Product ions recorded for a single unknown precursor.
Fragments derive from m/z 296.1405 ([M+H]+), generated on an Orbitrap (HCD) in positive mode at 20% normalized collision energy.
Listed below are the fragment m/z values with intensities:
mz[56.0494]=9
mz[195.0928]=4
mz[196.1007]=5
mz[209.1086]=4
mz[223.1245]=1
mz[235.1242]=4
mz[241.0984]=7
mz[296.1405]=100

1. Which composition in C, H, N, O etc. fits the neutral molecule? C14H18FN3O3
2. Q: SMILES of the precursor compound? NCC1CN(c2ccc(N3CCOCC3)c(F)c2)C(=O)O1
